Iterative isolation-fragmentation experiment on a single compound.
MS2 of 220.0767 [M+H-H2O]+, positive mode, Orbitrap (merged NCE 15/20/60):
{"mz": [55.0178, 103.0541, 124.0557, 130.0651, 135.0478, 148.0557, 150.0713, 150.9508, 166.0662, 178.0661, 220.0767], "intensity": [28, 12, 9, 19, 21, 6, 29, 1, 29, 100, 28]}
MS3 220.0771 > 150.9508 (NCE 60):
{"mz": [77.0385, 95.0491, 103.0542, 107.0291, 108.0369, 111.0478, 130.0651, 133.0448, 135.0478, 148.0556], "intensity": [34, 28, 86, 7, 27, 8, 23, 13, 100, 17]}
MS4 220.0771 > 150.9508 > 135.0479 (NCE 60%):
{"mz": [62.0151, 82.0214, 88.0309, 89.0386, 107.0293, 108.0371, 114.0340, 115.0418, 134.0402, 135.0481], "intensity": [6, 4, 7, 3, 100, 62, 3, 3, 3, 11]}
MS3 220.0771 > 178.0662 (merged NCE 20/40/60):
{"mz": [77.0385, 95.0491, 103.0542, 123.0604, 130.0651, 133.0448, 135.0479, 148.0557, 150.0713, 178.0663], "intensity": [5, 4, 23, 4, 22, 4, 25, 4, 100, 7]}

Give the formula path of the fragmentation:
C12H11FNO2+ -(C2H2O)-> C10H9FNO+
FORMULA	C12H12FNO3
SMILES	O=C(O)CCN1C(=O)CCc2cc(F)ccc21
